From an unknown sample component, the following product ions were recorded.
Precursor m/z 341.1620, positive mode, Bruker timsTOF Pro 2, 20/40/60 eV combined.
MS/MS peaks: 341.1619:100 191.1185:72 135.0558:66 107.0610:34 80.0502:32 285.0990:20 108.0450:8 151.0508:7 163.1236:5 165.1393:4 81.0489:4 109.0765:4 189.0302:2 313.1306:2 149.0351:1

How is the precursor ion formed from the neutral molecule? [M+H]+. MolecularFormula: C18H20N4O3. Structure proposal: CC(C)Cn1ncc(C(=O)Nc2ccc3oc(=O)[nH]c3c2)c1C1CC1.
